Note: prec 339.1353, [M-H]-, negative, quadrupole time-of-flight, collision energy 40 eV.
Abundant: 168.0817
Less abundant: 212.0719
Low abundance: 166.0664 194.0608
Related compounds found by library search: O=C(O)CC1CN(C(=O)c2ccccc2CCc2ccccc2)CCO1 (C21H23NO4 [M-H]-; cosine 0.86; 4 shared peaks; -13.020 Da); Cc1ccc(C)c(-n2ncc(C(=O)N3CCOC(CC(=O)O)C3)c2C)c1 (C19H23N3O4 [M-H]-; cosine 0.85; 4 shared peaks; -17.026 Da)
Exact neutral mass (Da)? 340.1423
Which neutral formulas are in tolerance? C19H20N2O4 (+0.8 ppm), C17H25O5P (-4.1 ppm), C13H29N2O2PS2 (+5.2 ppm), C9H18F6N6O (-6.0 ppm); 64 CHNOPSFCl formulas within 10 ppm
What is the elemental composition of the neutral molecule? C19H20N2O4
Fragment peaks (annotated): 212.0719 C13H10NO2-, 168.0817 C12H10N-, 166.0664 C12H8N-
2D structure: O=C(O)CC1CN(C(=O)c2ccccc2Nc2ccccc2)CCO1
Chemical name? 2-{4-[2-(phenylamino)benzoyl]morpholin-2-yl}acetic acid
